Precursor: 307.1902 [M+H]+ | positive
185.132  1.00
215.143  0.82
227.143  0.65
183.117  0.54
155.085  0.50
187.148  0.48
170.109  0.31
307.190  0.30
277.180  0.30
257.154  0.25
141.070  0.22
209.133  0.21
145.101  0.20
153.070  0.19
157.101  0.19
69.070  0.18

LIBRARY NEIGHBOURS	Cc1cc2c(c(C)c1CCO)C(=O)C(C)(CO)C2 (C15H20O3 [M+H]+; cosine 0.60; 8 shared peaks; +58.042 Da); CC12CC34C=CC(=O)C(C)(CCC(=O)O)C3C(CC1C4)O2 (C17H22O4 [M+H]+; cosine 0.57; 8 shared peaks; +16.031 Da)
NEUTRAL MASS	306.1831
CANDIDATE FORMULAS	C18H26O4 (-0.6 ppm), C12H27N4O3P (+2.8 ppm), C15H27FO5 (-4.3 ppm), C11H23FN6O3 (+4.4 ppm); 11 CHNOPSFCl formulas within 5 ppm
FORMULA	C18H26O4
NEUTRAL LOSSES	CH2O (formaldehyde) to 277.180
SMILES	CC1=CC(=O)C23COCC2CCCC3C1(C)CCC(=O)OC
INSTRUMENT	Orbitrap ID-X, MSn scans merged into one pseudo-MS2
COLLISION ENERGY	merged NCE 20/30/40/60
